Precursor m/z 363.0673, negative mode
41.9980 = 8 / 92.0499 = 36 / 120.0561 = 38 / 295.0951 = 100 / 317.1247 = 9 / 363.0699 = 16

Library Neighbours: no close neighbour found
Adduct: [M+Cl]-
Neutral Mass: 328.0979
Candidate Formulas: C18H17ClN2O2 (+0.1 ppm), C15H21Cl2F3 (+2.0 ppm), C9H21N4O5PS (+2.7 ppm), C14H18FN2O4P (-2.8 ppm), C12H17F4N2O2P (+4.6 ppm); 33 CHNOPSFCl formulas within 5 ppm
Formula: C18H17ClN2O2
Smiles: O=C(Cc1ccc(Cl)cc1)NC1CC(=O)N(c2ccccc2)C1
Instrument: Orbitrap ID-X
Collision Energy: merged NCE 15/20/60
